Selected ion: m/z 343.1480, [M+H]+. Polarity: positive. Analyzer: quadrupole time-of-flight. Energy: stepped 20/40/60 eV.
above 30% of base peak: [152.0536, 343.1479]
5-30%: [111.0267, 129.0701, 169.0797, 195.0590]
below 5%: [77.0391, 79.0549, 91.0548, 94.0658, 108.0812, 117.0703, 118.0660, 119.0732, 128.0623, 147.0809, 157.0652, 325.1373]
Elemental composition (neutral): C19H22N2O2S. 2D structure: O=C(NCc1nc2c(s1)CCCC2)C1(O)CCc2ccccc2C1. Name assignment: 2-hydroxy-N-[(4,5,6,7-tetrahydro-1,3-benzothiazol-2-yl)methyl]-1,2,3,4-tetrahydronaphthalene-2-carboxamide.
